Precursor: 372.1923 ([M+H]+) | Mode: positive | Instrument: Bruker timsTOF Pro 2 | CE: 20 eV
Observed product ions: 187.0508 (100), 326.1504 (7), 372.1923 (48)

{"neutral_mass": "371.1845", "formula": "C20H25N3O4", "neutral_losses": "C2H6O (ethanol) to 326.1504", "groups": "ester; amide; benzene ring; piperidine", "smiles": "CCOC(=O)CCC1CCCN(C(=O)c2ccc(-c3nnc(C)o3)cc2)C1"}
